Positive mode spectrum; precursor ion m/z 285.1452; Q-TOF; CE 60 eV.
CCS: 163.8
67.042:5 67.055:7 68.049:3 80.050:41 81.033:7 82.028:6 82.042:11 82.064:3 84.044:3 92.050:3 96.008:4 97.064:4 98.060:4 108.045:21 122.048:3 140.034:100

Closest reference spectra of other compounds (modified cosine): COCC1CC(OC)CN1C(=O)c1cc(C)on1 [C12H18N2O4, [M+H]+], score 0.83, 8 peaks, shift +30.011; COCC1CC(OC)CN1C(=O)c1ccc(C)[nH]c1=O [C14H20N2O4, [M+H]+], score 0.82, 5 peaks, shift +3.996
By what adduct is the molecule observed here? [M+H]+
Possible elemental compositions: C13H20N2O5 (+2.5 ppm), C11H22F2N2O2S (+3.2 ppm), C11H25FN2OS2 (-4.6 ppm); 23 CHNOPSFCl formulas within 10 ppm
Predicted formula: C13H20N2O5
Key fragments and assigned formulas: 140.034 C6H6NO3+; 108.045 C6H6NO+; 82.042 C5H6O+; 82.028 C4H4NO+; 81.033 C5H5O+; 80.050 C5H6N+; 67.055 C5H7+; 67.042 C4H5N+
Annotated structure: COCc1cc(C(=O)N2CC(OC)CC2COC)no1
